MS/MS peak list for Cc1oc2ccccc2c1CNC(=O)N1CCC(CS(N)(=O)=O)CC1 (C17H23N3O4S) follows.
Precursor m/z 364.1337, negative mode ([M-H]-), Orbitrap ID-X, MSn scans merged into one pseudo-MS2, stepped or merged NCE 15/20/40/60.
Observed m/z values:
• 364.1335 6.6 (C17H22N3O4S-)
• 204.0859 2.7
• 177.0701 100.0 (C6H13N2O2S-)
• 161.0801 3.6
• 160.0767 3.0 (C10H10NO-)
• 79.9810 47.5 (H2NO2S-)
• 78.9733 60.4 (HNO2S-)
• 63.9624 17.7 (O2S-)
• 61.9705 20.8 (NOS-)
• 44.9977 8.4
• 41.9984 6.0 (CNO-)
